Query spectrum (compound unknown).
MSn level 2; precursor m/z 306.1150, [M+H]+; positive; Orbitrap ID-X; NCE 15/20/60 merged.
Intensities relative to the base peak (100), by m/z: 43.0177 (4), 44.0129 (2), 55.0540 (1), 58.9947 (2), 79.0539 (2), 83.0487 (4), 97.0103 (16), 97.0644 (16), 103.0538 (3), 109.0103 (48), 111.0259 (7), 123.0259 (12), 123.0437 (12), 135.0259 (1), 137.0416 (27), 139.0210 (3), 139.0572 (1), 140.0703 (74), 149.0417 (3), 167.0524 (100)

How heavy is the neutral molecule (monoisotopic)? 305.1086. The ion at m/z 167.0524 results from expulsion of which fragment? C7H9NO2. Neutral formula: C16H19NO3S. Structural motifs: amide; furan; thiophene. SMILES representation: C1COCCC1(NC(=O)c1cc(C)oc1C)c1cccs1.
